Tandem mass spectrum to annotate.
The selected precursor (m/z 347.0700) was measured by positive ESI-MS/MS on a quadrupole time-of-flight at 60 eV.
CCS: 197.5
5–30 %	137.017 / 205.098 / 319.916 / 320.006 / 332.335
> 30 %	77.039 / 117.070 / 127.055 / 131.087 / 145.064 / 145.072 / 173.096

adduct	[M+H]+
formula	C16H14N2O5S
smiles	CS(=O)(=O)Cc1ccc(-c2nc(-c3ccc4c(c3)CCO4)no2)o1
name	3-(2,3-dihydro-1-benzofuran-5-yl)-5-[5-(methanesulfonylmethyl)furan-2-yl]-1,2,4-oxadiazole
